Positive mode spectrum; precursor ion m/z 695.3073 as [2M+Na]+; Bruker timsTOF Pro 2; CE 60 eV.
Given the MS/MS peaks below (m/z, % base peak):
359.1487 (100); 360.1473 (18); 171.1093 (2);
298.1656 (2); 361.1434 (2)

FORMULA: C19H20N4O2
